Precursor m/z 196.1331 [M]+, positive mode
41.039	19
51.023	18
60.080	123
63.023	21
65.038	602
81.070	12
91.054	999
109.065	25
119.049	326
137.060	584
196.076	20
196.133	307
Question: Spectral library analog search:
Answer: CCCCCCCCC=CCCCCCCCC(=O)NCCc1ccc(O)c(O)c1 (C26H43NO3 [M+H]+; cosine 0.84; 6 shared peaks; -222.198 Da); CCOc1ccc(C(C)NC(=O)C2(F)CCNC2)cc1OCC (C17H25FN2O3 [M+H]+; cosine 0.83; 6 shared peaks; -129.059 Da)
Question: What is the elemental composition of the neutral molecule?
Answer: C11H18NO2+
Question: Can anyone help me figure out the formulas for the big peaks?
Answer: 137.060 C8H9O2+, 119.049 C8H7O+, 91.054 C7H7+, 65.038 C5H5+, 60.080 C3H10N+
Question: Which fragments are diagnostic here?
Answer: 91.054 = benzyl/tropylium; 60.080 = protonated trimethylamine
Question: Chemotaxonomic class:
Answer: Phenols
Question: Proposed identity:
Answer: Coryneine
Question: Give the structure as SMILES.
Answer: Oc1cc(CC[N+](C)(C)C)ccc1O
Question: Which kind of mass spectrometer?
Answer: Orbitrap ID-X, MSn scans merged into one pseudo-MS2
Question: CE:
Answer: stepped or merged NCE 20/30/40/60
